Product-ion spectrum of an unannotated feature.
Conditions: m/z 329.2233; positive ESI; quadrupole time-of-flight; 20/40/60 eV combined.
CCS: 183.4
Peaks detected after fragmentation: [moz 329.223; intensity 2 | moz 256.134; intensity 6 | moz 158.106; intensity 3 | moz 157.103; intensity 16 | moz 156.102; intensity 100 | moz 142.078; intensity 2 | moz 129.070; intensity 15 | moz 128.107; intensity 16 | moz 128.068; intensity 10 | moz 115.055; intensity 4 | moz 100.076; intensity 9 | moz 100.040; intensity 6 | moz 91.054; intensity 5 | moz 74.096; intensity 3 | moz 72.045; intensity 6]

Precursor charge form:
[M+H]+
MolecularFormula:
C20H28N2O2
Inferred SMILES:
CCN(CC)C(=O)CCC(=O)N1CC2(CCC2)C1c1ccccc1
